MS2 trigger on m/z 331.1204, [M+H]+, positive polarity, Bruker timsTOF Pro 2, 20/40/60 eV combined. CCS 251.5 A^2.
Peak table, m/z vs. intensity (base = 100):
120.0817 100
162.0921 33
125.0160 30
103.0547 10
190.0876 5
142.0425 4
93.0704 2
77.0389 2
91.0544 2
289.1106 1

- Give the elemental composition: C18H19ClN2O2
- Structure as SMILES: CC(=O)NC(Cc1ccccc1)C(=O)NCc1ccc(Cl)cc1
- Proper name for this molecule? (2S)-N-[(4-chlorophenyl)methyl]-2-acetamido-3-phenylpropanamide
